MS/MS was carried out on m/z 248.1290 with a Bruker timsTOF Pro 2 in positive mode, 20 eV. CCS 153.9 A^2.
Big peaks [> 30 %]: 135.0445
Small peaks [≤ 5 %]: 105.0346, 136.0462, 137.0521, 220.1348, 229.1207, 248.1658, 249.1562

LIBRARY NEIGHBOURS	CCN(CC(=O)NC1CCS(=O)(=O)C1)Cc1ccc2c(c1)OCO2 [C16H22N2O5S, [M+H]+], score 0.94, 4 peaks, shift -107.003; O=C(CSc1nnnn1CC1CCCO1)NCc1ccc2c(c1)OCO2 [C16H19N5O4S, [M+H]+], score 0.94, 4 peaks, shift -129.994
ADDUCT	[M+H-H2O]+
CANDIDATE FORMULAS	C7H19N7O2S (+0.7 ppm), C14H19NO4 (+3.3 ppm), C12H24FNS2 (-4.3 ppm), C7H16FN7O3 (+9.1 ppm); 14 CHNOPSFCl formulas within 10 ppm
FORMULA	C14H19NO4
GROUPS	carboxylic acid, amide, methoxy, benzene ring
SMILES	COc1ccc(C(=O)NC(C(=O)O)C(C)(C)C)cc1
